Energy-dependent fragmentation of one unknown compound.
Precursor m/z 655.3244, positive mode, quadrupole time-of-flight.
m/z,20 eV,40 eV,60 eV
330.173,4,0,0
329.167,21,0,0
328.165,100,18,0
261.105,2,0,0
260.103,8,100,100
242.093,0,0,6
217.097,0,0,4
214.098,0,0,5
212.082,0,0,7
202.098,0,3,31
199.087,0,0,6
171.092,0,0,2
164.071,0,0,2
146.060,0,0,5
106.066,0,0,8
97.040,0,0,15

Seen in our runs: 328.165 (C18H22N3O3+) tops the low-energy scan, 260.103 (C13H14N3O3+) tops the high-energy scan.
Fragmented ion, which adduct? [2M+H]+. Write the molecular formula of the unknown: C18H21N3O3. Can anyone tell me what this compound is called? 2-(cyclopentyloxy)-N-[2-methyl-4-(pyrimidin-2-yloxy)phenyl]acetamide. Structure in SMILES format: Cc1cc(Oc2ncccn2)ccc1NC(=O)COC1CCCC1.
